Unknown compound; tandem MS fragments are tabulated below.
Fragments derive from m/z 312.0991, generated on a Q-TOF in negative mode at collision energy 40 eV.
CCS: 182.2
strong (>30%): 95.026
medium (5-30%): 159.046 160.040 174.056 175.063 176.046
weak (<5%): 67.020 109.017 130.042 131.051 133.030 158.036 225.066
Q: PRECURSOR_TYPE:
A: [M-H]-
Q: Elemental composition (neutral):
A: C16H15N3O4
Q: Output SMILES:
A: COc1cccc2cc(C(C)NC(=O)c3ccc(=O)[nH]n3)oc12
Q: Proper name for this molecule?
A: N-[1-(7-methoxy-1-benzofuran-2-yl)ethyl]-6-oxo-1,6-dihydropyridazine-3-carboxamide
